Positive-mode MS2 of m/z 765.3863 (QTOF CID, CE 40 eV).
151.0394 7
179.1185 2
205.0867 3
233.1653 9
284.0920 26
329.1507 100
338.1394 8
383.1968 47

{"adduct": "[2M+H]+", "formula": "C22H26N2O4", "groups": "amide; methoxy; benzene ring", "smiles": "CCNC(=O)c1ccc(C)c(NC(=O)c2ccc(OC)cc2OCC2CC2)c1"}
